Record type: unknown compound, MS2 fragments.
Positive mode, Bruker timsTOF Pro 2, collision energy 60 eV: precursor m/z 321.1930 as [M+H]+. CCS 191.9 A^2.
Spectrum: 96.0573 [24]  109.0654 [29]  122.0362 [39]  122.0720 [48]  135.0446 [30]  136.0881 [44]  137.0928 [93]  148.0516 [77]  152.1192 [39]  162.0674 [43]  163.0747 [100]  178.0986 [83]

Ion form [M+H]+; neutral M computed as 321.1930 - 1.0073 = 320.1857.
For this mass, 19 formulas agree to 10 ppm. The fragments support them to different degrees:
C14H29N2O4P -2.4 ppm, 80%
C16H24N4O3 +2.8 ppm, 100%
C14H21FN8 -5.0 ppm, 81%
In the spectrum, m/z 135.0446 is attributed to C8H7O2+ from C16H24N4O3, which C14H21FN8 cannot reproduce.
With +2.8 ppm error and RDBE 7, C16H24N4O3 fits the fragments better than the alternatives.
How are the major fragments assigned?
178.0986 C9H12N3O+, loss of C7H13NO2
162.0674 C8H8N3O+, loss of C8H17NO2
148.0516 C7H6N3O+, loss of C9H19NO2
136.0881 C7H10N3+, loss of C9H15NO3
122.0362 C5H4N3O+, loss of C11H21NO2
Fragments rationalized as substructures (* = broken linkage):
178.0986 *C(=O)Nc1cnc(C(C)(C)C)nc1
122.0362 *C(=O)Nc1cnc(*)nc1
Hence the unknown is CC(C)(C)c1ncc(NC(=O)NC2CCC(C(=O)O)CC2)cn1, corresponding to C16H24N4O3.
